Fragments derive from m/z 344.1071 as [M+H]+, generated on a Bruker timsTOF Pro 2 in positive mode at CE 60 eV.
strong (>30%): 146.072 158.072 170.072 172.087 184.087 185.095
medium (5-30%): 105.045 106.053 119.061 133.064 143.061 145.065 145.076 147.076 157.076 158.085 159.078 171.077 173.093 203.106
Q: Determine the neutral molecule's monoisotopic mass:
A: 343.0991
Q: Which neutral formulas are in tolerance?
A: C12H20F2NO6P (+0.6 ppm), C17H17N3O3S (+2.2 ppm), C16H22ClNO3S (-3.1 ppm), C20H13F4N (+4.1 ppm); 78 CHNOPSFCl formulas within 10 ppm
Q: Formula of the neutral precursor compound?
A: C17H17N3O3S
Q: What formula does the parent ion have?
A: C17H18N3O3S+
Q: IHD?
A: 11
Q: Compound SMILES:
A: O=S(=O)(Nc1ccc2[nH]c(C3CCCO3)nc2c1)c1ccccc1
